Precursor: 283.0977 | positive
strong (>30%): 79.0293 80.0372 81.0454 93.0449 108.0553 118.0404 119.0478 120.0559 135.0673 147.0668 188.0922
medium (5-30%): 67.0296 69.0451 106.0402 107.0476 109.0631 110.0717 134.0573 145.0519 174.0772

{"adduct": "[M+H]+", "neutral_mass": "282.0899", "candidate_formulas": "C10H14N6O2S (+1.9 ppm), C11H16F2O6 (-3.8 ppm), C12H15ClN4O2 (+7.3 ppm), C12H23ClOS2 (+9.0 ppm); 36 CHNOPSFCl formulas within 10 ppm", "formula": "C10H14N6O2S", "fragments": "147.0668 C7H7N4+, 120.0559 C6H6N3+, 118.0404 C6H4N3+, 93.0449 C5H5N2+, 81.0454 C4H5N2+", "smiles": "n1(-c2cncc(NCCNS(C)(=O)=O)n2)cccn1", "instrument": "Bruker timsTOF Pro 2", "collision_energy": "60 eV", "ccs": "161.3"}
